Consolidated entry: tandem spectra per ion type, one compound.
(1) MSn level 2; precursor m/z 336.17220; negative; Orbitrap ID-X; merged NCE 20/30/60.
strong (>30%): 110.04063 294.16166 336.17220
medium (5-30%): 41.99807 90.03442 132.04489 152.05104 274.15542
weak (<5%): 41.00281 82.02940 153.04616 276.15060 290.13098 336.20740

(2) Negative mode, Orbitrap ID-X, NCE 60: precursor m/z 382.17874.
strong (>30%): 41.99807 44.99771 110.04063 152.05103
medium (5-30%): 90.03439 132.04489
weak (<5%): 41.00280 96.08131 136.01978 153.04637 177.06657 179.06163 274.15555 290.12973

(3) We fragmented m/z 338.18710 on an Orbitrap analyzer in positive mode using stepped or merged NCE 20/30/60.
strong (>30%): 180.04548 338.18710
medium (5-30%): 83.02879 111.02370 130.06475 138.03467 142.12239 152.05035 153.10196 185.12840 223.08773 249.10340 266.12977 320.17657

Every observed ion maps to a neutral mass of 337.1795 from 336.17220 as [M-H]-; 337.1805 from 382.17874 as [M+HCOO]-; 337.1798 from 338.18710 as [M+H]+.
Which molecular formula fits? C17H24FN3O3. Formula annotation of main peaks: from the [M+HCOO]- precursor, 132.04489 C8H6NO-, 110.04063 C6H5FN-, 90.03439 C6H4N-, 41.99807 CNO-, 41.00280 C2HO-. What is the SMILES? CCC(CO)N1CCN(C(=O)c2cc(NC(C)=O)ccc2F)CC1.
